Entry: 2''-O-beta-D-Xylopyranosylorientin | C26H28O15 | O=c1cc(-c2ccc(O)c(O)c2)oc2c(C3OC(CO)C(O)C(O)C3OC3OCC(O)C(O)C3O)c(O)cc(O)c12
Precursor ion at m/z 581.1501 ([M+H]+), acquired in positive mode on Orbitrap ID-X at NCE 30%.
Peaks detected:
# +++ (30-100%)
329.066 449.108 147.044 273.076 431.098 413.087
# ++ (5-30%)
153.018 383.077
